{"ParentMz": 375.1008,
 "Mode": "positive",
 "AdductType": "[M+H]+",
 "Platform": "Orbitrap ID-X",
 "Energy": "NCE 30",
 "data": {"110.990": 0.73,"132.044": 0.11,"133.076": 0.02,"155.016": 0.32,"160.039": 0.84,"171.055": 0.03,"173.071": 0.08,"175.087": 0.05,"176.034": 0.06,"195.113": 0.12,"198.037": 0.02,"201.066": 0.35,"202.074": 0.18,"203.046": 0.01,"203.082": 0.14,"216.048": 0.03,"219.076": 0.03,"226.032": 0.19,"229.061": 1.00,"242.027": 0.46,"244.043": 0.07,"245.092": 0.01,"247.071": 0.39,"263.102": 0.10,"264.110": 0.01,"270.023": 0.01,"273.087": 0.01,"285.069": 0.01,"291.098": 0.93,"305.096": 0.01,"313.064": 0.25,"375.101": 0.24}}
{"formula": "C18H18N2O5S", "smiles": "O=C(C1=C(O)C(=O)N(CCOCCO)C1c1ccccn1)c1cccs1"}
